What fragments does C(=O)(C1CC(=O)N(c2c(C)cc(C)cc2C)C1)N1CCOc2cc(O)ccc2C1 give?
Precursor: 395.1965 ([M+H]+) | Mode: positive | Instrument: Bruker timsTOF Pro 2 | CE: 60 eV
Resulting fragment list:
msms = [(91.054, 0.136, "C7H7+"), (103.055, 0.021, "C8H7+"), (105.069, 0.023, "C8H9+"), (117.071, 0.029, "C9H9+"), (119.086, 0.382, "C9H11+"), (121.102, 0.031, "C9H13+"), (132.081, 0.025, "C9H10N+"), (133.089, 0.027, "C9H11N+"), (148.113, 1.000, "C10H14N+"), (158.097, 0.052, "C11H12N+"), (159.104, 0.027, "C11H13N+"), (160.077, 0.068, "C10H10NO+"), (202.123, 0.042, "C13H16NO+")]
Collision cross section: 193.2
